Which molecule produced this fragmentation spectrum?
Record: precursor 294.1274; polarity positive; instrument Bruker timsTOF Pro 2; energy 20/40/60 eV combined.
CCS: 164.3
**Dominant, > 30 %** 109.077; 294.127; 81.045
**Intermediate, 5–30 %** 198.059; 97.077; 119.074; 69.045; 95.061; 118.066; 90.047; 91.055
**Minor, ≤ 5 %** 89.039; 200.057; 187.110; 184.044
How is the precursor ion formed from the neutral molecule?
[M+H]+
State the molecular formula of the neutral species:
C14H19N3O2S
Write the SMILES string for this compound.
CCn1nccc1CNc1ccc(C)c(S(C)(=O)=O)c1
Proper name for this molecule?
N-[(1-ethyl-1H-pyrazol-5-yl)methyl]-3-methanesulfonyl-4-methylaniline
